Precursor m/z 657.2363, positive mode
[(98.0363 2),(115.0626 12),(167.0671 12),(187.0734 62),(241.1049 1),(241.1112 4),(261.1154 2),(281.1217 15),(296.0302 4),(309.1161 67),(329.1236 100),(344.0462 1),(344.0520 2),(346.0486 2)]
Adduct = [2M+H]+
Formula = C14H15F3N4O2
Smiles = CC(C)(C(=O)NCc1n[nH]c(=O)[nH]1)c1cccc(C(F)(F)F)c1
Instrument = Bruker timsTOF Pro 2
Collision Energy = 40 eV
Ccs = 237.6
